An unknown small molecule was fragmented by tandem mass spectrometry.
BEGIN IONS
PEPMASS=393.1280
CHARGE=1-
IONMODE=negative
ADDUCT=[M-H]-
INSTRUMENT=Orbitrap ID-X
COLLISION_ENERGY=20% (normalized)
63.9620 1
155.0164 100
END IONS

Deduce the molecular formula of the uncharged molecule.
C22H22N2O3S
Which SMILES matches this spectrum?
Cc1ccc(COc2cccc(C=NNS(=O)(=O)c3ccc(C)cc3)c2)cc1
